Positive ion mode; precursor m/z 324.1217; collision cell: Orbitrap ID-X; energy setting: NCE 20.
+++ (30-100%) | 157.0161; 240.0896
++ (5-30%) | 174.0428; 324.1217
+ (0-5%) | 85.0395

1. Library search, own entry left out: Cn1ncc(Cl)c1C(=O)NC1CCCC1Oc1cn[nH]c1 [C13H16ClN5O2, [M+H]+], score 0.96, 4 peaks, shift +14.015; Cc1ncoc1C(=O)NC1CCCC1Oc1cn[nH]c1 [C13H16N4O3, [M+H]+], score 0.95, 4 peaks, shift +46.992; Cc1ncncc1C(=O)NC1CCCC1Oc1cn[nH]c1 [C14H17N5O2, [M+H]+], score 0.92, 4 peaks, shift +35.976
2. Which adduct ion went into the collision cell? [M+H]+
3. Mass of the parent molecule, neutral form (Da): 323.1149
4. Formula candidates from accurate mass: C13H26NO2PS2 (+0.5 ppm), C14H18ClN5O2 (-1.5 ppm), C19H17NO4 (-4.1 ppm), C15H13N7O2 (+4.2 ppm); 29 CHNOPSFCl formulas within 5 ppm
5. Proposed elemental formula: C14H18ClN5O2
6. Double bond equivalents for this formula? 8
7. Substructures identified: amide, pyrazole, aryl chloride
8. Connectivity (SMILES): C1CCC(Oc2cn[nH]c2)C1NC(=O)c1c(Cl)cnn1CC
